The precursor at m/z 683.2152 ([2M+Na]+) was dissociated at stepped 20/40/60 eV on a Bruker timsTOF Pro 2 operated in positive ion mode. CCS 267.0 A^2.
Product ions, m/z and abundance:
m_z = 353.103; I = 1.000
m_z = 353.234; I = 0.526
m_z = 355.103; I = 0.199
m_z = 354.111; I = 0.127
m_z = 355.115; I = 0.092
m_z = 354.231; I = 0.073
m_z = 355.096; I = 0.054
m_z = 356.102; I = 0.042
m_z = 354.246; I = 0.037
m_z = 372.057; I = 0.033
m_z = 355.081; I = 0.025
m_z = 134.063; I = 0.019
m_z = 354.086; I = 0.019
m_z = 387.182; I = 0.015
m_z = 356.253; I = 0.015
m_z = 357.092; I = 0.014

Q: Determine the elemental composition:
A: C18H19ClN2O2
Q: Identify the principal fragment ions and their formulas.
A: 353.103 C18H19ClN2NaO2+
Q: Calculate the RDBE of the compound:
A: 10
Q: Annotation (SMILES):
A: NCc1ccc(C(=O)N2CCOC(c3ccccc3Cl)C2)cc1
